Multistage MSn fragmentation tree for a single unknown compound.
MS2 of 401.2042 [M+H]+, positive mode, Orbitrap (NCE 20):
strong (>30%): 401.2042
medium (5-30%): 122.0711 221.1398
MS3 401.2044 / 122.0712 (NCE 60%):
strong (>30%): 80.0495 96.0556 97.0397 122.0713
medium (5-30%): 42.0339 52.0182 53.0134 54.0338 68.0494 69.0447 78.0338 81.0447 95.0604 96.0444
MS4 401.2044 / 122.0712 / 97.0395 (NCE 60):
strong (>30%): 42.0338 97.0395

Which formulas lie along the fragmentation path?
C18H25N8O3+, minus C12H17N5O3 gives C6H8N3+
{"formula": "C18H24N8O3", "smiles": "Cn1c(=O)c2c(ncn2CC(O)CN2CCN(c3ncccn3)CC2)n(C)c1=O"}
